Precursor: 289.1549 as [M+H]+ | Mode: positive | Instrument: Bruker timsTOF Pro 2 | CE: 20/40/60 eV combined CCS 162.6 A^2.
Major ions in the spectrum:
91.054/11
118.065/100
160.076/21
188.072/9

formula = C16H20N2O3
smiles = CC(=O)N1c2ccccc2CC1C(=O)N1CCOC(C)C1
